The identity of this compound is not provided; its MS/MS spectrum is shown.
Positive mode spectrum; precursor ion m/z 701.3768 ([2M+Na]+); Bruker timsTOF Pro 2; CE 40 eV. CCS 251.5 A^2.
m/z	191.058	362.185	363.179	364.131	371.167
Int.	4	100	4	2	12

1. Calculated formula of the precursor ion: C40H50N6NaO4+
2. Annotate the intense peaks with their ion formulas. 362.185 C20H25N3NaO2+
3. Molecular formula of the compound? C20H25N3O2
4. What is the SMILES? O=C(c1ccnn1C1CCOCC1)N1CCC(Cc2ccccc2)C1
